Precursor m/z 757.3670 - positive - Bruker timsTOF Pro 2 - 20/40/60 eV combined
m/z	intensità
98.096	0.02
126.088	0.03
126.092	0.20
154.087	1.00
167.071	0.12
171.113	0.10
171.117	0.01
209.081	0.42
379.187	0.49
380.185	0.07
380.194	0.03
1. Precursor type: [2M+H]+
2. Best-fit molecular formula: C19H26N2O6
3. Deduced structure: COc1ccc(C(CC(=O)O)NC(=O)CN2CCCCCC2=O)cc1OC
